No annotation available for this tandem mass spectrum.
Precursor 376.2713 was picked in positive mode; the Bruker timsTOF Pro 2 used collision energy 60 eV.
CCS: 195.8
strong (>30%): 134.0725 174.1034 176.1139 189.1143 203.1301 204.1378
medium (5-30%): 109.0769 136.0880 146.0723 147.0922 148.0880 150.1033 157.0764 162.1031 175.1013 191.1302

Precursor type [M+H]+; M(neutral) = 376.2713 - 1.0073 = 375.2640 Da.
At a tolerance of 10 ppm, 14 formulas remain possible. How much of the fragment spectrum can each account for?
C20H33N5O2 +1.6 ppm, 100%
C18H38N3O3P -2.8 ppm, 37%
C15H31F2N9 -8.1 ppm, 36%
C25H33N3 -9.1 ppm, 41%
The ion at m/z 203.1301 discriminates the candidates: C20H33N5O2 gives C11H15N4+, while C25H33N3 offers no subformula.
Note: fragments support C20H33N5O2 best. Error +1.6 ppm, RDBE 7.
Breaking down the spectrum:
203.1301 C11H15N4+, loss of C9H19NO2
189.1143 C10H13N4+, loss of C10H21NO2
174.1034 C10H12N3+, loss of C10H22N2O2
162.1031 C9H12N3+, loss of C11H22N2O2
134.0725 C7H8N3+, loss of C13H26N2O2
Proposed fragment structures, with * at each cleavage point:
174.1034 *c1nc(C)c(C)c(N2CCC(*)C2)n1
ID: CCC1(O)CCN(C(=O)c2nc(C)c(C)c(N3CCC(N(C)C)C3)n2)CC1  FORMULA: C20H33N5O2
